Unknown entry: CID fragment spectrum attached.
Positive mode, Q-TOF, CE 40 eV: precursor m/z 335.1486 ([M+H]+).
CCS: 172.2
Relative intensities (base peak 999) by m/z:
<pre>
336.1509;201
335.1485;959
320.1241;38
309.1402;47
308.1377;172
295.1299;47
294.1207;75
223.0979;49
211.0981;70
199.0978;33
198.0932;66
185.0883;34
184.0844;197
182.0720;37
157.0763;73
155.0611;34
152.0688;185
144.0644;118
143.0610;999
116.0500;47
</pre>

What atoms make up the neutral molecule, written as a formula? C17H17F3N4. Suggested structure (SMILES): Cc1cc2nc(N3CCCC(C(F)(F)F)C3)c3ccccc3n2n1.
